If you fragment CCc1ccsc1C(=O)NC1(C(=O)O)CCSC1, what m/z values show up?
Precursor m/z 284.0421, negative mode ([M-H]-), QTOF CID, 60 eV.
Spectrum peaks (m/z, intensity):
Major [over 30%]: 82.996 [C4H3S-] 111.027 [C6H7S-]
Moderate [5 to 30%]: 85.010 [C4H5S-] 96.003 [C5H4S-]
